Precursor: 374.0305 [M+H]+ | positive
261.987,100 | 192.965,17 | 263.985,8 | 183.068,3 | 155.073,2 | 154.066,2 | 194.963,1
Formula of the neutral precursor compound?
C17H13BrFN3O
What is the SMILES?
c1cccc(-c2ccc(C(=O)Nc3ccncc3F)n2C)c1Br
Instrument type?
Bruker timsTOF Pro 2
Which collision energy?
40 eV
CCS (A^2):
182.3
